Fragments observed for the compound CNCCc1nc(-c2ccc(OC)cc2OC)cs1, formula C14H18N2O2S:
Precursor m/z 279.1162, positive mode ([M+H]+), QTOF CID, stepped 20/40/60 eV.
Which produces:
> 30 %: [236.075 [C12H14NO2S+]]
5–30 %: [137.006 164.029 165.001 178.033 [C9H8NOS+] 180.024 195.048 221.051 [C11H11NO2S+]]
≤ 5 %: [109.011 121.065 [C8H9O+] 149.006 151.022 151.076 152.029 188.071 192.048 [C10H10NOS+] 279.117 [C14H19N2O2S+]]
